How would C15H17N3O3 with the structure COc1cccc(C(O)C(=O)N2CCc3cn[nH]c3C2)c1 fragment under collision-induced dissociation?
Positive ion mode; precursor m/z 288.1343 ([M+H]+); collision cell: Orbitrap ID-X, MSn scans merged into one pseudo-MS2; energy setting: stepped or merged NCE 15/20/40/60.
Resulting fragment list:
strong (>30%): 122.0712 [C6H8N3+] 242.1288 [C14H16N3O+]
medium (5-30%): 68.0494 [C4H6N+] 80.0495 [C5H6N+] 91.0543 [C7H7+] 95.0604 [C5H7N2+] 105.0447 [C6H5N2+] 121.0650 [C8H9O+] 133.0523 [C8H7NO+] 148.0758 [C9H10NO+] 270.1240 [C15H16N3O2+]
